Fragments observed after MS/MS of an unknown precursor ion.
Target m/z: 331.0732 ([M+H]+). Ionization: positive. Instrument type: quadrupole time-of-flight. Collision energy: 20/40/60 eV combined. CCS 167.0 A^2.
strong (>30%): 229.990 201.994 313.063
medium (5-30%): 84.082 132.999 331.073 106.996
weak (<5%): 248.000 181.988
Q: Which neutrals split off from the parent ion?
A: H2O (water) to 313.063
Q: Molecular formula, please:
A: C14H13F3N2O2S
Q: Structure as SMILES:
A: O=C(c1cccc2sc(C(F)(F)F)nc12)N1CCCC1CO
Q: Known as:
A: [(2S)-1-[2-(trifluoromethyl)-1,3-benzothiazole-4-carbonyl]pyrrolidin-2-yl]methanol
